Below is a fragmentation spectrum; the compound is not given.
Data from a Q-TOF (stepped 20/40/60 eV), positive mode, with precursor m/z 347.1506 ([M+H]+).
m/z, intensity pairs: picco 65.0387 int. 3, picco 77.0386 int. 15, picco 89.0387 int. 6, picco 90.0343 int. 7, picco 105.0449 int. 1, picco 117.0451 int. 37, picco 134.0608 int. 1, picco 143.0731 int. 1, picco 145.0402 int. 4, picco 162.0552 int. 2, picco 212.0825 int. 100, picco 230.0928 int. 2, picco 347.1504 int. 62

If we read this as [M+H]+, the neutral should be 347.1506 - 1.0073 = 346.1433 Da.
72 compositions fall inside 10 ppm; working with C20H18N4O2 (+1.0 ppm; RDBE 14).
Candidate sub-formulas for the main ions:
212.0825 C12H10N3O+, loss of C8H9NO
90.0343 C6H4N+, loss of C14H15N3O2
89.0387 C7H5+, loss of C13H14N4O2
77.0386 C6H5+, loss of C14H14N4O2; phenyl
Likely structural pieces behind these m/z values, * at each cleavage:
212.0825 *C(=O)c1nc(C2CC2)n(-c2ccccc2)n1
77.0386 *c1ccccc1
In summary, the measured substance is O=C(c1nc(C2CC2)n(-c2ccccc2)n1)N1CCOc2ccccc21, of composition C20H18N4O2.
